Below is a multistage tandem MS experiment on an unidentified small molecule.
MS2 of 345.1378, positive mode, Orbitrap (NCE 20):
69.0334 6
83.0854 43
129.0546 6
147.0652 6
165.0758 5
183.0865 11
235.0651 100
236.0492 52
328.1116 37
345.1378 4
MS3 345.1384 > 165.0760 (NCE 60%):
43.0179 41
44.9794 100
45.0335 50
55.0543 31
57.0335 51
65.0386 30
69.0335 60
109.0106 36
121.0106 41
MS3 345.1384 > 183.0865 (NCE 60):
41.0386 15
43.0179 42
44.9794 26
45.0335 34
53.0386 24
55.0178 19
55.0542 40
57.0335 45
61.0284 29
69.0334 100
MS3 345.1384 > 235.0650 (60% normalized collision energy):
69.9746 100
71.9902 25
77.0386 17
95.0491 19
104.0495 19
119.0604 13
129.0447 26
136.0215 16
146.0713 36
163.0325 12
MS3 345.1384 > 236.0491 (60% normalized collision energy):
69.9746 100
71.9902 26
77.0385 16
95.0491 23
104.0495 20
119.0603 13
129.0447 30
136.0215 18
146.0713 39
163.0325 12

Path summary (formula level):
C17H21N4O2S+ -(C7H10O)-> C10H11N4OS+
C17H21N4O2S+ -(C7H11N)-> C10H10N3O2S+
1. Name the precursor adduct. [M+H]+
2. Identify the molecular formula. C17H20N4O2S
3. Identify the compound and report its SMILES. NC(=O)c1nc(Nc2ccccc2)sc1NC(=O)C1CCCCC1
